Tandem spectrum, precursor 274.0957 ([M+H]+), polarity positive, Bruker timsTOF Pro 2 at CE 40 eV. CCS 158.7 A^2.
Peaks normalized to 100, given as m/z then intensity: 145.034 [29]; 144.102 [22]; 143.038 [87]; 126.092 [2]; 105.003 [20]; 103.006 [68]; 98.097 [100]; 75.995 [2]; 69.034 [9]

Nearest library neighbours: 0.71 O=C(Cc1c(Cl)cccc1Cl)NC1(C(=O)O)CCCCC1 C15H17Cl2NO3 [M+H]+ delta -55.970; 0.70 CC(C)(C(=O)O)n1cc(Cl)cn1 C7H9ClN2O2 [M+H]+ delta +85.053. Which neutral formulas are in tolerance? C10H8FN9 (-0.9 ppm), C11H16ClN3O3 (+1.5 ppm), C8H17ClFN3O4 (-2.7 ppm), C10H13F2N5S (+9.0 ppm); 26 CHNOPSFCl formulas within 10 ppm. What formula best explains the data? C11H16ClN3O3. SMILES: CCC(NC(=O)C(C)(C)n1cc(Cl)cn1)C(=O)O.
